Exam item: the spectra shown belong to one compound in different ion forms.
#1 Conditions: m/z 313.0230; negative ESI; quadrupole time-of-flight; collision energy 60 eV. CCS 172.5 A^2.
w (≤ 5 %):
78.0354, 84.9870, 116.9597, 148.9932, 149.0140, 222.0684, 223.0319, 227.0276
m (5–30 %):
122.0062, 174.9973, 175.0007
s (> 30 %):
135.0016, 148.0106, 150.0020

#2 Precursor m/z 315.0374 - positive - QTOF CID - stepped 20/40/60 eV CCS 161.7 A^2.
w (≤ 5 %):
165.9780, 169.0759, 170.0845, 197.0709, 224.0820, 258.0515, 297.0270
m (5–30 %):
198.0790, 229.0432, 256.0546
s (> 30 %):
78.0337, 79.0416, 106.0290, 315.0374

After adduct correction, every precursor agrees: 314.0303 from 313.0230 as [M-H]-; 314.0301 from 315.0374 as [M+H]+.
FORMULA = C14H10N4OS2
FRAGMENTS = from the [M-H]- precursor, 150.0020 C7H4NOS-, 122.0062 C6H4NS-, 116.9597 C2HN2S2-, 78.0354 C5H4N-
SMILES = O=C(Nc1ccc(Sc2nncs2)cc1)c1ccncc1
